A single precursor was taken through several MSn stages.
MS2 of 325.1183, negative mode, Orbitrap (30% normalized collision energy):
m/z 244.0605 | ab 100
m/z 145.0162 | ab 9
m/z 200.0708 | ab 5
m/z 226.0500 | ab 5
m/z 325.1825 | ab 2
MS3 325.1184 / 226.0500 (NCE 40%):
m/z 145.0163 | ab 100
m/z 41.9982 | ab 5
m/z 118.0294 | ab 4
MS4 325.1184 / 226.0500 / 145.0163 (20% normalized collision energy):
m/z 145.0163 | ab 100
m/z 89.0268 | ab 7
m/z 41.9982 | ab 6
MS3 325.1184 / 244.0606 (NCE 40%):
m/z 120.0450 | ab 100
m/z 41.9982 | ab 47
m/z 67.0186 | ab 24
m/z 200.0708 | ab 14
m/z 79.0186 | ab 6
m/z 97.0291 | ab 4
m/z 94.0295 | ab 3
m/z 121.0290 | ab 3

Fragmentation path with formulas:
C18H17N2O4-, minus C5H9NO gives C13H8NO3-, minus C5H5O gives C8H3NO2-
How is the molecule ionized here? [M-H]-
From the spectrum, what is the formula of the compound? C18H18N2O4
Elucidated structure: CC(C)CNC(=O)c1ccc2c(c1)C(=O)N(Cc1ccco1)C2=O
